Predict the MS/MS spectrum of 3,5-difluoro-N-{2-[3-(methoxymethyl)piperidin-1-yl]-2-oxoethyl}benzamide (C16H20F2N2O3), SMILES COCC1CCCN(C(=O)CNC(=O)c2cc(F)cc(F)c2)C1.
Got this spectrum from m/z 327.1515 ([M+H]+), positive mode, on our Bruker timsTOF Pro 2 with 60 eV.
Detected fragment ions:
98.0966	12	C6H12N+
113.0200	75	C6H3F2+
130.1232	4	C7H16NO+
141.0151	100	C7H3F2O+
